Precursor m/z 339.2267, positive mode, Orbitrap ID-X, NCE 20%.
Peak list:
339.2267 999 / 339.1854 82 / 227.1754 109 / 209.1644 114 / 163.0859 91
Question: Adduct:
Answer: [M+H]+
Question: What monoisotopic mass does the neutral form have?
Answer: 338.2206
Question: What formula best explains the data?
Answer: C18H30N2O4
Question: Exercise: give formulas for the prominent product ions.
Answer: 227.1754 C12H23N2O2+, 209.1644 C12H21N2O+, 163.0859 C9H11N2O+
Question: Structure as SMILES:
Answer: CC1(CNC(=O)C2CCCOC2)CCN(C(=O)C2CCCOC2)C1
